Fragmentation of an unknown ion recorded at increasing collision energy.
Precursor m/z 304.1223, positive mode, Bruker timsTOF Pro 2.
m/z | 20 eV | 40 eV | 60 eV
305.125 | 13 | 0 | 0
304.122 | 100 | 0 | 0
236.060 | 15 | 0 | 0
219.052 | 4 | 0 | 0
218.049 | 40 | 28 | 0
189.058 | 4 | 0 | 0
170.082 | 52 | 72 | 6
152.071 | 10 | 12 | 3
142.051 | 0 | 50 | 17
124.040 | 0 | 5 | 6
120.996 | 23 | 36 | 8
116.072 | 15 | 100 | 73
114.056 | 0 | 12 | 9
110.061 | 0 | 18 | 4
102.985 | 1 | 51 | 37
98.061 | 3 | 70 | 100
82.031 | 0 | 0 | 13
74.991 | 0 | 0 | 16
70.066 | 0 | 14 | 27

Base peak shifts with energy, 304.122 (C13H22NO5S+) first, then 98.061 (C5H8NO+) at the top of the ramp.
Question: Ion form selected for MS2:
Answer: [M+H]+
Question: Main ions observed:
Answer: 236.060 C8H14NO5S+, 218.049 C8H12NO4S+, 170.082 C8H12NO3+, 152.071 C8H10NO2+, 142.051 C6H8NO3+, 120.996 C3H5O3S+, 116.072 C5H10NO2+, 114.056 C5H8NO2+
Question: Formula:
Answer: C13H21NO5S
Question: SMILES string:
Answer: O=C(O)C1CCN(C(=O)CCS(=O)(=O)C2CCCC2)C1
Question: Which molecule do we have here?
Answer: 1-[3-(cyclopentanesulfonyl)propanoyl]pyrrolidine-3-carboxylic acid
